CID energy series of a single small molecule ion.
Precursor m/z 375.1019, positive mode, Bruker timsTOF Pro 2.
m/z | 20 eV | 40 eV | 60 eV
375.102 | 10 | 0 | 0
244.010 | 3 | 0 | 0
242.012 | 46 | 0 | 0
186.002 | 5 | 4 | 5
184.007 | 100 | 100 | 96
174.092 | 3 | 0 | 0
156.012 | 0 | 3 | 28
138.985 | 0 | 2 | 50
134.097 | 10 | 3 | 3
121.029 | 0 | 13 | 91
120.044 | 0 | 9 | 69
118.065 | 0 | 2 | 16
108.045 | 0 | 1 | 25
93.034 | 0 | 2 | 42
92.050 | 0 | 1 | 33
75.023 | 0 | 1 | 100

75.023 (C6H3+) becomes the base peak at high energy, while 184.007 (C7H6NO3S+) holds that role at low energy.
Determine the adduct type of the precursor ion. [M+H]+. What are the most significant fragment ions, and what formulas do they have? 242.012 C9H8NO5S+, 184.007 C7H6NO3S+, 156.012 C6H6NO2S+, 138.985 C6H3O2S+, 121.029 C7H5O2+, 120.044 C7H6NO+, 118.065 C8H8N+, 108.045 C6H6NO+. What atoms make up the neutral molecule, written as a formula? C18H18N2O5S. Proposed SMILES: NS(=O)(=O)c1ccc(C(=O)OCC(=O)N2CCCc3ccccc32)cc1.
